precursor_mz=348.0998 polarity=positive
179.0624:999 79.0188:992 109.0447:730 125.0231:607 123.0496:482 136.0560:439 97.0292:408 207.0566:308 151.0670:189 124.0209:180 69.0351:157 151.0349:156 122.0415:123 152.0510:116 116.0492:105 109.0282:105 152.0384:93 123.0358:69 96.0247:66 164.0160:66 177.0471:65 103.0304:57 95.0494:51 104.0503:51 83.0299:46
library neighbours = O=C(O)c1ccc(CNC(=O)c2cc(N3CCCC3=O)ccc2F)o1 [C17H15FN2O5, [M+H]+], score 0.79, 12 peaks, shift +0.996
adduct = [M+H]+
candidate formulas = C16H14FN3O5 (+2.2 ppm), C9H17ClF3N7S (+5.3 ppm), C16H23ClFNS2 (-5.5 ppm), C9H19F2N5O3S2 (+8.0 ppm); 91 CHNOPSFCl formulas within 10 ppm
formula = C16H14FN3O5
smiles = O=C(O)c1ccc(CNC(=O)c2cc(N3CCNC3=O)ccc2F)o1
instrument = Bruker timsTOF Pro 2
collision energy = 60 eV
ccs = 175.4
